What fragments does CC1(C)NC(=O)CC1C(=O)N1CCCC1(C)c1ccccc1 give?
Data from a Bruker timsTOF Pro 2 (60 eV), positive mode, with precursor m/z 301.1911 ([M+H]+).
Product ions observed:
77.0383 10
79.0537 5
91.0543 100
103.0536 16
105.0700 53
115.0544 61
117.0701 77
128.0612 22
129.0694 29
130.0774 43
143.0860 10
145.1017 17
CCS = 166.9
